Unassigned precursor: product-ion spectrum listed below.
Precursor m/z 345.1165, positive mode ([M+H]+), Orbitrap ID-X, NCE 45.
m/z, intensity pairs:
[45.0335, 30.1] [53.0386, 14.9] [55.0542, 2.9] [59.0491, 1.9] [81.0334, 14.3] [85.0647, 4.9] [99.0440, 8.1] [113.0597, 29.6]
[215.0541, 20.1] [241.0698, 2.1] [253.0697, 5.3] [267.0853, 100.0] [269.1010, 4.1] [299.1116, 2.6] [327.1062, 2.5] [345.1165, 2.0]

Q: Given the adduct [M+H]+, what is the neutral mass? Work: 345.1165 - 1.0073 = 344.1092 Da.
Of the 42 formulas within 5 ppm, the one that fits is C14H15F3N4O3 (-1.2 ppm, RDBE 8).
Identify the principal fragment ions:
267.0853 C12H10F3N4+, loss of C2H6O3
215.0541 C8H6F3N4+, loss of C6H10O3
113.0597 C6H9O2+, loss of C8H7F3N4O
99.0440 C5H7O2+, loss of C9H9F3N4O
81.0334 C5H5O+, loss of C9H11F3N4O2
53.0386 C4H5+, loss of C10H11F3N4O3
45.0335 C2H5O+, loss of C12H11F3N4O2
Name: 3-(methoxymethyl)-1-[2-(trifluoromethyl)pyrazolo[1,5-a]pyrazin-4-yl]pyrrolidine-3-carboxylic acid; Formula: C14H15F3N4O3; SMILES: COCC1(C(=O)O)CCN(c2nccn3nc(C(F)(F)F)cc23)C1
